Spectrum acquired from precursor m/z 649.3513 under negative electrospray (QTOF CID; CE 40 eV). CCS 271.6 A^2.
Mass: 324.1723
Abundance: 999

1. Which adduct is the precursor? [2M-H]-
2. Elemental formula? C19H23N3O2
3. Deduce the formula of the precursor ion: C38H45N6O4-
4. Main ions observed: 324.1723 C19H22N3O2-
